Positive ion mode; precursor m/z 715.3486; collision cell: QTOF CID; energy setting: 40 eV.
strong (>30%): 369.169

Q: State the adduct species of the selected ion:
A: [2M+Na]+
Q: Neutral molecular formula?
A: C21H22N4O
Q: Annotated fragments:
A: 369.169 C21H22N4NaO+
Q: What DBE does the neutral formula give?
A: 13
